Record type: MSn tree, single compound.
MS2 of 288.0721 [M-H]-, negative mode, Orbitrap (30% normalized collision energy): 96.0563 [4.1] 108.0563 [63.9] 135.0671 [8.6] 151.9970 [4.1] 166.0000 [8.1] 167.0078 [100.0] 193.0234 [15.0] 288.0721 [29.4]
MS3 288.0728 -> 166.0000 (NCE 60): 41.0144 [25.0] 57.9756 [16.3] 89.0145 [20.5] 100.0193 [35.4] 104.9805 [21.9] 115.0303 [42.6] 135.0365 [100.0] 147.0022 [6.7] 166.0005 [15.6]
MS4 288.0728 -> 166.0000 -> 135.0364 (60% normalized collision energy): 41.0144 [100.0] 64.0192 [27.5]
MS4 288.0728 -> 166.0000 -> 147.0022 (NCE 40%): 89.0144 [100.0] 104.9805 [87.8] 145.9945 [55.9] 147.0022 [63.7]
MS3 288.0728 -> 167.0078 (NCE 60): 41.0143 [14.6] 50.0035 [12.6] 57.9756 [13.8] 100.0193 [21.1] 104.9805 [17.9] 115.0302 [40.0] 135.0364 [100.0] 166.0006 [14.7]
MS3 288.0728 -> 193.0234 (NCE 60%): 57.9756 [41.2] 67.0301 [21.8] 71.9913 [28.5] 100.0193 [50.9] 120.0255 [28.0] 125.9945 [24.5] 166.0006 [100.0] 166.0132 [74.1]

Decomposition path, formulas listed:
C13H11FN5S- -(C6H8N3)-> C7H3FN2S- -(F)-> C7H3N2S-
C13H11FN5S- -(C6H7N3)-> C7H4FN2S-
C13H11FN5S- -(C4H5N3)-> C9H6FN2S-
1. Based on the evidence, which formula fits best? C13H12FN5S
2. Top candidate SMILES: c1(C)nc(C2CN(c3nc4cccc(F)c4s3)C2)n[nH]1
